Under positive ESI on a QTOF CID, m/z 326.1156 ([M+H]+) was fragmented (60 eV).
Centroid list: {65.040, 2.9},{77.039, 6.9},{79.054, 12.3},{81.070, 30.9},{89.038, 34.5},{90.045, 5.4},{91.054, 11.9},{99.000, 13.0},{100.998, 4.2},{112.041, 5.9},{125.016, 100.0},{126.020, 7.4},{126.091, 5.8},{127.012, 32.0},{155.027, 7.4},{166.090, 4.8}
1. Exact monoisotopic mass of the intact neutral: 325.1081
2. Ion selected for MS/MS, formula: C16H21ClNO4+
3. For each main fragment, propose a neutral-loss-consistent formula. 125.016 C7H6Cl+, 99.000 C5H4Cl+, 89.038 C7H5+, 81.070 C6H9+, 79.054 C6H7+
4. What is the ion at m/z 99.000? C5H4Cl+
5. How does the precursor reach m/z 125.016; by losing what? C9H15NO4
6. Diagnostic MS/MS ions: 125.016 = chlorobenzyl, 77.039 = phenyl
7. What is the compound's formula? C16H20ClNO4
8. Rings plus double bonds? 7
9. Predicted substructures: carboxylic acid, amide, benzene ring, aryl chloride
10. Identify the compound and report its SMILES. Cc1cc(Cl)ccc1OCC(=O)NC1CCC(C(=O)O)CC1
